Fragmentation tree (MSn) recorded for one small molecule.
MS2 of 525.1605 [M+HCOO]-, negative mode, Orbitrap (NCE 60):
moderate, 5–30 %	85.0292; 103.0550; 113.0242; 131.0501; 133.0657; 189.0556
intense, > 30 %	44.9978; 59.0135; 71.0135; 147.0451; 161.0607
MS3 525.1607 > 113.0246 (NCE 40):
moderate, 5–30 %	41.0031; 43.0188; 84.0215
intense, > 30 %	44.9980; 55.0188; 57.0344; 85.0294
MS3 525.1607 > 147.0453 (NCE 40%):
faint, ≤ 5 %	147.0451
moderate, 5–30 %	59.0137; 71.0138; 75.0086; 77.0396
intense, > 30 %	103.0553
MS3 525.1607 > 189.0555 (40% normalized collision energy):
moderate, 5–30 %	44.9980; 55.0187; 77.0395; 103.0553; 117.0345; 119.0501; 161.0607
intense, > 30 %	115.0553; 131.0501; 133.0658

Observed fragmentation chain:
C24H29O13- -(C19H24O10)-> C5H5O3-
C24H29O13- -(C15H22O11)-> C9H7O2-
C24H29O13- -(C13H20O10)-> C11H9O3-
formula: C23H28O11
class: Fatty Acyls / Fatty acyl glycosides
smiles: COC(=O)C1=CC(O)C(O)C(OC2OC(CO)C(O)C(O)C2OC(=O)C=Cc2ccccc2)C1
